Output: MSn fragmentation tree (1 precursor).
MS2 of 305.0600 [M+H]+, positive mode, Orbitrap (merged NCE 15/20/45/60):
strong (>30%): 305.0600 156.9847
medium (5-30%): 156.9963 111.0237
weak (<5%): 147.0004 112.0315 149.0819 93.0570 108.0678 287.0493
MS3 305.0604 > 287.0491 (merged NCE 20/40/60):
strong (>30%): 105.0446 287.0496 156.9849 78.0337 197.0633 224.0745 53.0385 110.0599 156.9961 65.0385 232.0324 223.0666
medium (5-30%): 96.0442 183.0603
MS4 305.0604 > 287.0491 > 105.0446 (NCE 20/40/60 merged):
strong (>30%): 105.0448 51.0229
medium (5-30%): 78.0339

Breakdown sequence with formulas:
C14H11ClFN4O+ -(H2O)-> C14H9ClFN4+
Assigned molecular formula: C14H10ClFN4O
Write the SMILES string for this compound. Clc1ccc(F)cc1C(=O)Nc1nnc2cc(C)ccn12
Exam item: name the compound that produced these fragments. 2-chloro-5-fluoro-N-{7-methyl-[1,2,4]triazolo[4,3-a]pyridin-3-yl}benzamide
